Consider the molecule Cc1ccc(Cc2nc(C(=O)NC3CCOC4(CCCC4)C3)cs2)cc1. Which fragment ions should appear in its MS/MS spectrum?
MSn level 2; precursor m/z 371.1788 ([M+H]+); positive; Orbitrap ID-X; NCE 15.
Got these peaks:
m/z=121.1010 | abundance=10
m/z=139.1115 | abundance=16
m/z=233.0743 | abundance=100
m/z=234.0584 | abundance=2
m/z=289.1009 | abundance=11
m/z=371.1784 | abundance=10
